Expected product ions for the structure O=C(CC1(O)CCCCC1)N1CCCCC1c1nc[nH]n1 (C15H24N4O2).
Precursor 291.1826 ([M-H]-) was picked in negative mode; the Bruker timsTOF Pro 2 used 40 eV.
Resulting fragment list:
Major (above 30% of base peak) at m/z 151.0993 [C7H11N4-].
Moderate (5-30%) at m/z 134.0727 [C7H8N3-] 193.1095 [C9H13N4O-].
Minor (below 5%) at m/z 107.0488 [C7H7O-] 118.0413 [C6H4N3-].
Collision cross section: 170.4
